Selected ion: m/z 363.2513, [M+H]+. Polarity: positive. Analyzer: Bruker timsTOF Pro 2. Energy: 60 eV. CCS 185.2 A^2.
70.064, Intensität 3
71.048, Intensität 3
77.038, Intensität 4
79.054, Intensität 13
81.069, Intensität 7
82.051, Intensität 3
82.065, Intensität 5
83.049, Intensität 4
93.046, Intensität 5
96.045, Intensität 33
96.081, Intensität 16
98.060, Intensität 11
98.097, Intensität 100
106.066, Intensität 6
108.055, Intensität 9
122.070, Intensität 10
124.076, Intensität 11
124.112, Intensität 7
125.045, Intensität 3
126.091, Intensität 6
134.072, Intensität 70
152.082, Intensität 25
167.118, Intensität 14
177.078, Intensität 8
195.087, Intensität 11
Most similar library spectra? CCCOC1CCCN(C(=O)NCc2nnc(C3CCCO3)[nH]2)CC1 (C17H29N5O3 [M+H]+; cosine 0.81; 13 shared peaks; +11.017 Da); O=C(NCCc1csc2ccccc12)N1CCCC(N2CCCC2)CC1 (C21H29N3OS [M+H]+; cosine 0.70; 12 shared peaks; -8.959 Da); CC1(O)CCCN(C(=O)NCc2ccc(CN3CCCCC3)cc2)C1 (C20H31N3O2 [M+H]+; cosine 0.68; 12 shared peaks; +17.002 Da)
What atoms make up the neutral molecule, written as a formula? C18H30N6O2
Identify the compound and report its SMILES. O1CCCC1c1nnc(CNC(=O)N2CCCC(N3CCCC3)CC2)[nH]1
What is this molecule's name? N-{[5-(oxolan-2-yl)-4H-1,2,4-triazol-3-yl]methyl}-4-(pyrrolidin-1-yl)azepane-1-carboxamide
